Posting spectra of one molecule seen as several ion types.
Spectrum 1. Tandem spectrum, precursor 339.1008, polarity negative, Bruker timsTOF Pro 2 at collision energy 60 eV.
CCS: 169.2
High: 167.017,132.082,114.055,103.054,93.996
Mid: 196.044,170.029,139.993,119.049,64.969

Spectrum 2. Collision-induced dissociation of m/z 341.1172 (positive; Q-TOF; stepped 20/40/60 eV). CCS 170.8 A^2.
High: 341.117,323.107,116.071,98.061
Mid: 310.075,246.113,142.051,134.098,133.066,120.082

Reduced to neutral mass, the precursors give 340.1081 from 339.1008 as [M-H]-, 340.1099 from 341.1172 as [M+H]+.
Q: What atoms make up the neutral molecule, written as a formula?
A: C15H20N2O5S
Q: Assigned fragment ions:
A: from the [M-H]- precursor, 167.017 C8H7O2S-, 132.082 C9H10N-, 114.055 C5H8NO2-, 103.054 C8H7-, 93.996 CH4NO2S-
Q: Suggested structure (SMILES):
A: CNS(=O)(=O)c1ccc(CCC(=O)N2CCC(C(=O)O)C2)cc1
